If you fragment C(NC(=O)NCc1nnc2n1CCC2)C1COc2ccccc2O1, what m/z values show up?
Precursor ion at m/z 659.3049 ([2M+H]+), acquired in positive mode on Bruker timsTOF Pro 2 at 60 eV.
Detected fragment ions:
- intense, 30-100%: 139.0988
- moderate, 5-30%: 110.0745, 122.0715, 165.0794
- faint, 0-5%: 123.0705, 165.0713
